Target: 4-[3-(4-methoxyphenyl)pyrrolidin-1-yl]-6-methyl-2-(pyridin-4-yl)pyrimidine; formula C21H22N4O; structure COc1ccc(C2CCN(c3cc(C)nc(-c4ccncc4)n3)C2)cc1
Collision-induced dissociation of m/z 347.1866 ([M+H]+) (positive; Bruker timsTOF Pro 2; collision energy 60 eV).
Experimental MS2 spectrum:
105.0456 23
129.0454 9
170.0722 94
171.0797 52
187.0632 9
199.0985 100
211.0959 33
213.1142 8
239.1297 10
275.1299 10
281.0933 14
303.1375 16
CCS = 194.3
